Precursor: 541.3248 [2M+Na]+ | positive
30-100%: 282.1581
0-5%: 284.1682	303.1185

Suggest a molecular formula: C15H21N3O
Instrument: Bruker timsTOF Pro 2
Energy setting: 20 eV
Collision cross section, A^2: 228.7
